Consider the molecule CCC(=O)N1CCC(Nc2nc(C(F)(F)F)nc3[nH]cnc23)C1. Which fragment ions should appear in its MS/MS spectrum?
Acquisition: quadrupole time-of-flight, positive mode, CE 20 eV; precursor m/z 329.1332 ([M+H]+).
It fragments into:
[329.134,100] [215.082,77] [273.108,46] [256.081,8] [311.125,4]
[70.066,3] [126.092,3]
